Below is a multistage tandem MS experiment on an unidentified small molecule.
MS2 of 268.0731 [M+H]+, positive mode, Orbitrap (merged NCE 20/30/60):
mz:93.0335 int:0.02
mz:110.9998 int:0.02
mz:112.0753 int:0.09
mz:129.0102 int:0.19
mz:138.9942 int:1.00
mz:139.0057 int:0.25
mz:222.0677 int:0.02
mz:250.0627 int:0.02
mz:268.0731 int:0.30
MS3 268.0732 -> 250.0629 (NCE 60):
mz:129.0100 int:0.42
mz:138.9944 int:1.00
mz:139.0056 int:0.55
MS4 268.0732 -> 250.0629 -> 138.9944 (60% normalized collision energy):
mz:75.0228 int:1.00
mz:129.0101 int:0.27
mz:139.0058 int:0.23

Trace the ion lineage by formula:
C13H15ClNO3+ -(H2O)-> C13H13ClNO2+ -(C6H9NO)-> C7H4ClO+
1. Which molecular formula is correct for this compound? C13H14ClNO3
2. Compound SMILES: C(=O)(c1ccc(Cl)cc1)N1CCC(C(=O)O)CC1
